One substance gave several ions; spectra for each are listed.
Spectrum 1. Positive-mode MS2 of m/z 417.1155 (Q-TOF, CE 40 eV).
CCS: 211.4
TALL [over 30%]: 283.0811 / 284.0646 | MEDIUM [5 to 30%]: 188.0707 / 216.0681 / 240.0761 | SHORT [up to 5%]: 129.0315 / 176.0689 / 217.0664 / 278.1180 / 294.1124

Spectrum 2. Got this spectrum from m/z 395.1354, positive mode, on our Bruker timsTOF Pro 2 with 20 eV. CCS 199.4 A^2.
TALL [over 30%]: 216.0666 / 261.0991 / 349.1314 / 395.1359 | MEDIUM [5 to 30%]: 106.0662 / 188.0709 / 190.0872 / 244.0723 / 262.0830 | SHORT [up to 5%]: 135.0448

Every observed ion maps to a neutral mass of 394.1263 from 417.1155 as [M+Na]+, 394.1281 from 395.1354 as [M+H]+.
1. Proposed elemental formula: C20H18N4O5
2. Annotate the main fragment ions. from the [M+Na]+ precursor, 283.0811 C12H12N4NaO3+; 129.0315 C7H6NaO+
3. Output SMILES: Cc1c(C(=O)NC(C(=O)O)c2ccccc2)nnn1-c1ccc2c(c1)OCCO2
